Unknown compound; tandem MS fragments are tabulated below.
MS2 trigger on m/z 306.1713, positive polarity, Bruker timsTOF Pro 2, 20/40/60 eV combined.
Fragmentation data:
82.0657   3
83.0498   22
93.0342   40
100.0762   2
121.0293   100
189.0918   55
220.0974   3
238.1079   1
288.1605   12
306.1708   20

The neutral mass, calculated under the [M+H]+ assumption, is 306.1713 - 1.0073 = 305.1640 Da.
Candidate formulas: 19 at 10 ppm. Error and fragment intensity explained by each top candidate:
C10H23N7O2S +2.1 ppm, 100%
C17H23NO4 +4.3 ppm, 100%
C14H25ClFN3O -9.8 ppm, 77%
Result: C17H23NO4 (+4.3 ppm, RDBE 7). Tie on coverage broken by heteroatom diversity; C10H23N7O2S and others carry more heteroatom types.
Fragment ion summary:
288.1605 C17H22NO3+, loss of water (H2O)
189.0918 C12H13O2+, loss of C5H11NO2
121.0293 C7H5O2+, loss of C10H19NO2
93.0342 C6H5O+, loss of C11H19NO3
83.0498 C5H7O+, loss of C12H17NO3
For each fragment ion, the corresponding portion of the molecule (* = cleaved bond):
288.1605 *C1(CNC(=O)c2cccc(OCC=C(C)C)c2)CCOC1
189.0918 *C(=O)c1cccc(OCC=C(C)C)c1
121.0293 *Oc1cccc(C(*)=O)c1
93.0342 *Oc1cccc(*)c1
Correct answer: O(CC=C(C)C)c1cccc(C(=O)NCC2(O)CCOC2)c1 with formula C17H23NO4
